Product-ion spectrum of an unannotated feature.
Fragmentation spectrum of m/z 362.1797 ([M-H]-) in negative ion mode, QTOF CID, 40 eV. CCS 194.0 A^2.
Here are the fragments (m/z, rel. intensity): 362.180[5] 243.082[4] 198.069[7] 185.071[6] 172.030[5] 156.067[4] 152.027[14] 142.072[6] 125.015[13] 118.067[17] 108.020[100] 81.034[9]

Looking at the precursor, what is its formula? C18H22F2N5O-
Label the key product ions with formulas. 198.069 C11H8N3O-, 152.027 C6H3FN3O-, 108.020 C4H2N3O-
Calculated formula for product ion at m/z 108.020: C4H2N3O-
Lost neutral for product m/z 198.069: C7H14F2N2
Elemental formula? C18H23F2N5O
Proposed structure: c1ccccc1C(C(=O)Nc1cnn(CC(F)F)c1)N1CCN(C)CC1
Which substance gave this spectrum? N-[1-(2,2-difluoroethyl)-1H-pyrazol-4-yl]-2-(4-methylpiperazin-1-yl)-2-phenylacetamide
